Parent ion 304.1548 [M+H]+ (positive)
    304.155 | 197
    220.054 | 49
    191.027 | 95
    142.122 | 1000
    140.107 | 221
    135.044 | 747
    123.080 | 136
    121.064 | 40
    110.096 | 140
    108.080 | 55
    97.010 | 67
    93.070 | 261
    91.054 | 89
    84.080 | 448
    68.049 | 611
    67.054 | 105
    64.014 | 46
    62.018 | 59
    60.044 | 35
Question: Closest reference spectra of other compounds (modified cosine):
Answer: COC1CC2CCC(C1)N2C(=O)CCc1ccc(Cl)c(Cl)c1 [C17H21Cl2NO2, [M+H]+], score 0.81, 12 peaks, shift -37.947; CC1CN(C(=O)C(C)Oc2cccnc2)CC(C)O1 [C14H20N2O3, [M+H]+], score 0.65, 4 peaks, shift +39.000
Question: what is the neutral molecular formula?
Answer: C17H21NO4
Question: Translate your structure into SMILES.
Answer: COC1CC2CCC(C1)N2C(=O)Cc1ccc2c(c1)OCO2
Question: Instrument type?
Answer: Orbitrap ID-X
Question: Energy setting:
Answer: 45% (normalized)
